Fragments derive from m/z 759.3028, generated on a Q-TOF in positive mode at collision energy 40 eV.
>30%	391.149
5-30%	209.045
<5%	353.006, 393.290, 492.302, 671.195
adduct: [2M+Na]+
formula: C16H19F3N6O
rdbe: 9
